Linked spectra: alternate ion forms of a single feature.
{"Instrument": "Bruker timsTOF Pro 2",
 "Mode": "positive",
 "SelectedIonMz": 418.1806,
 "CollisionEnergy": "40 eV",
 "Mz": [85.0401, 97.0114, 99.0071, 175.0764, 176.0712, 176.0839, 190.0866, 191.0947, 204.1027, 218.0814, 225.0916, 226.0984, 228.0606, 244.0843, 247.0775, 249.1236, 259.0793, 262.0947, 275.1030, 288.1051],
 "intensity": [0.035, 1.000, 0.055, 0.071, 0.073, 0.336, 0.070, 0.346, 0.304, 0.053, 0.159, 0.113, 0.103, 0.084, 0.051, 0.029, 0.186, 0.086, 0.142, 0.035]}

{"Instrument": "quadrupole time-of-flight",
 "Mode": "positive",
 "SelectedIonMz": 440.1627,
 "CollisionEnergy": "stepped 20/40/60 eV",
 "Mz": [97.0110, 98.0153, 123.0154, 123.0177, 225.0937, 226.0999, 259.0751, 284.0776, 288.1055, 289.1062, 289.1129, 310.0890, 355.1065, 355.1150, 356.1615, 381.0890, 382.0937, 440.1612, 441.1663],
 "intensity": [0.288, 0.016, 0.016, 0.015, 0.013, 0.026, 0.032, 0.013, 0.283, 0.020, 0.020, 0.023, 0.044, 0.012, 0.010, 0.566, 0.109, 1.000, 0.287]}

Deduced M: 417.1733 from 418.1806 as [M+H]+, 417.1735 from 440.1627 as [M+Na]+.
Q: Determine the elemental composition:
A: C21H27N3O4S
Q: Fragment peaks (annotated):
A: from the [M+H]+ precursor, 275.1030 C14H15N2O4+; 259.0793 C15H15O2S+; 204.1027 C12H14NO2+; 191.0947 C11H13NO2+; 97.0114 C5H5S+
Q: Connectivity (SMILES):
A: CCCNC(=O)NC(=O)CN1CCc2cc(OC)c(OC)cc2C1c1cccs1
